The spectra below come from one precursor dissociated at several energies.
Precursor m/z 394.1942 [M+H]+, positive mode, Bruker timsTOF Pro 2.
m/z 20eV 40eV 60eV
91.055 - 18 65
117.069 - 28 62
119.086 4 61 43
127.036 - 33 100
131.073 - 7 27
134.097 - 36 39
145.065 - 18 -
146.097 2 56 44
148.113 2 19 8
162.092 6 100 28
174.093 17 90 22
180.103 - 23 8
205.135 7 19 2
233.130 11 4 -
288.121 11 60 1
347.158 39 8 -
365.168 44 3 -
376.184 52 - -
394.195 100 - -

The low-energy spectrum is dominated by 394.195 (C20H26F2N3O3+), the high-energy spectrum by 127.036 (C7H5F2+).
Which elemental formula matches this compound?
C20H25F2N3O3
Proposed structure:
CC(=O)NCC12CC(C(=O)NCc3cc(F)cc(F)c3)(C1)C1(CCNCC1)O2
